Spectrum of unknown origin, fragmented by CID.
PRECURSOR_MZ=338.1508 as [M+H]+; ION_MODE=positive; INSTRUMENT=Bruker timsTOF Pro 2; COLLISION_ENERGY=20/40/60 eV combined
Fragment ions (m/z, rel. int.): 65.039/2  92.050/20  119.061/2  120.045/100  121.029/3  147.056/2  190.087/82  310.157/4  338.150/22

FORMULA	C19H19N3O3
SMILES	CCCC(=O)Nc1ccc(C(=O)N2CC(=O)Nc3ccccc32)cc1
NAME	N-[4-(3-oxo-1,2,3,4-tetrahydroquinoxaline-1-carbonyl)phenyl]butanamide
